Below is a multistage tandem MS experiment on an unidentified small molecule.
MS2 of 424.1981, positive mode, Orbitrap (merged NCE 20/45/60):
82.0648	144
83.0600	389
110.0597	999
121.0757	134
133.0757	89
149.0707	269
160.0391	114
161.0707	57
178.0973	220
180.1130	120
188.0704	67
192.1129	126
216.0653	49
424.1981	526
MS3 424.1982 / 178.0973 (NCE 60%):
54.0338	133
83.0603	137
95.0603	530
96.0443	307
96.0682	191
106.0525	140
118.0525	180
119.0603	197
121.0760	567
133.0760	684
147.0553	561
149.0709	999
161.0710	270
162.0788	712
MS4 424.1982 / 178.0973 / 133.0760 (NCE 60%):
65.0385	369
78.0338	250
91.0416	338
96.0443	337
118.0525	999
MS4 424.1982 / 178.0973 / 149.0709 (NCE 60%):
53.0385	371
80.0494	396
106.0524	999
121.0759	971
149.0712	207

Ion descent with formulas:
C22H26N5O4+, minus C13H14N2O3 gives C9H12N3O+, minus CH3NO gives C8H9N2+
C22H26N5O4+, minus C13H14N2O3 gives C9H12N3O+, minus CH3N gives C8H9N2O+
adduct: [M+H]+
formula: C22H25N5O4
smiles: CN1C(=O)CC(CNC(=O)CCCN2C(=O)c3ccccc3C2=O)C1c1nccn1C
